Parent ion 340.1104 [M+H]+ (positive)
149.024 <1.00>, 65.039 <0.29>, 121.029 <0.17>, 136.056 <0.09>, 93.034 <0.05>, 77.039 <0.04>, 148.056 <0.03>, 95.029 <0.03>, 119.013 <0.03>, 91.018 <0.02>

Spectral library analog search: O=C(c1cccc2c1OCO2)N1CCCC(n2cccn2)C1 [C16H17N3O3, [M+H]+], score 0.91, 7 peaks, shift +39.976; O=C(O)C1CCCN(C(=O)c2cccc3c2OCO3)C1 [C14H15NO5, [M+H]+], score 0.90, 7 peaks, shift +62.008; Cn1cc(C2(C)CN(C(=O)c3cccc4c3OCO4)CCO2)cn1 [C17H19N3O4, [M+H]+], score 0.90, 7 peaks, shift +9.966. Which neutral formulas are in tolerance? C18H14FN3O3 (+3.6 ppm), C26H13N (-4.9 ppm), C11H21ClF3NO5 (-8.6 ppm), C18H17ClF3N (+8.7 ppm); 74 CHNOPSFCl formulas within 10 ppm. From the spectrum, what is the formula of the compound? C18H14FN3O3. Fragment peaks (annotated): 149.024 C8H5O3+; 95.029 C6H4F+; 93.034 C6H5O+; 65.039 C5H5+. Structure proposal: n1(-c2ccccc2F)ncc(NC(=O)c2cccc3c2OCO3)c1C. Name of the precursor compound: N-[1-(2-fluorophenyl)-5-methyl-1H-pyrazol-4-yl]-1,3-dioxaindane-4-carboxamide. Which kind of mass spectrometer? Bruker timsTOF Pro 2. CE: 60 eV. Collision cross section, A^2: 179.8.
